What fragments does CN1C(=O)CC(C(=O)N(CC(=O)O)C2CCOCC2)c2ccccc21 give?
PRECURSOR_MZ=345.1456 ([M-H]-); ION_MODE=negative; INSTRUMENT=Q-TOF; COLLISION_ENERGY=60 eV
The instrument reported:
- small, ≤ 5 %: 77.0379	114.0323	129.0587	132.0817	182.0834
- medium, 5–30 %: 103.0525	116.0501	128.0490	131.0372	143.0371	144.0449	145.0524	146.0609	147.0651	160.0769	176.0720	186.0568
- large, > 30 %: 130.0661	158.0611	158.0821
Collision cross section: 264.6
